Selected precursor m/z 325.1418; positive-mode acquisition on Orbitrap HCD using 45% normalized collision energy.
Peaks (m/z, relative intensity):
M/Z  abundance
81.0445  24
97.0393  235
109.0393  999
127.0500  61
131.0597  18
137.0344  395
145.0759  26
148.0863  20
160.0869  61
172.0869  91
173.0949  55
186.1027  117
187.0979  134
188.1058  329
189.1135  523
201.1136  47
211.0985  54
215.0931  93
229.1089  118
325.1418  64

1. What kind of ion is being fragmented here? [M+H]+
2. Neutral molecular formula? C16H16N6O2
3. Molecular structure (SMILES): Cn1cc(-c2cc(CNC(=O)Cn3ncccc3=O)ccn2)cn1
